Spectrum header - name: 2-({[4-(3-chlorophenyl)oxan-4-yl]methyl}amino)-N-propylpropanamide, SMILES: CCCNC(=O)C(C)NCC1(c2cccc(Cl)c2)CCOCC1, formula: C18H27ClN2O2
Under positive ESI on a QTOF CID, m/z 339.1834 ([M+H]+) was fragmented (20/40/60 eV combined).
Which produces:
major [> 30 %]:
125.016, 252.116, 339.185
moderate [5–30 %]:
115.055, 127.055, 128.062, 129.070, 130.077, 131.118, 141.070, 142.077, 144.093, 156.093, 163.031, 179.058, 191.061, 207.058
